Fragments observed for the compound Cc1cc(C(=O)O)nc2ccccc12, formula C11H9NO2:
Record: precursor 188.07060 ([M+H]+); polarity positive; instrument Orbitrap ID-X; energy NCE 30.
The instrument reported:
115.05399 2
142.06487 18
160.07538 100
188.07046 6
